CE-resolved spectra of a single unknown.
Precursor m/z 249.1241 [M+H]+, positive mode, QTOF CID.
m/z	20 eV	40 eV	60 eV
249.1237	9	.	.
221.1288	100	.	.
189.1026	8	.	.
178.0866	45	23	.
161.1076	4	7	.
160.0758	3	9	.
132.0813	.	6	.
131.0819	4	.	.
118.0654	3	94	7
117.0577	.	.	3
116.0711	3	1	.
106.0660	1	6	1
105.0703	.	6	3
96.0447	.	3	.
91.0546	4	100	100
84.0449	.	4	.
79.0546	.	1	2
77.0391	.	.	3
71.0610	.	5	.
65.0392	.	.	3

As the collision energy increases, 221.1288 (C12H17N2O2+) gives way to 91.0546 (C7H7+) as the dominant ion.
- Can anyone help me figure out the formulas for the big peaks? 221.1288 C12H17N2O2+, 178.0866 C10H12NO2+, 118.0654 C8H8N+, 91.0546 C7H7+
- Empirical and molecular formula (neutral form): C13H16N2O3
- What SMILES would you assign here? O=C(O)CCN1CCNC(=O)C1c1ccccc1
